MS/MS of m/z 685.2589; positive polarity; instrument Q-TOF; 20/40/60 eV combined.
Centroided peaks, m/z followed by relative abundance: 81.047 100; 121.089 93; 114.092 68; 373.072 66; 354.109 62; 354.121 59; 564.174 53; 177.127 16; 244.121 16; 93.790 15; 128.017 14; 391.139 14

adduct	[2M+Na]+
formula	C17H21N3O2S
fragments	128.017 C5H6NOS+, 121.089 C8H11N+
smiles	Cc1ncc(S(=O)(=O)N2CCCC3(CC=CCC3)C2)cc1C#N
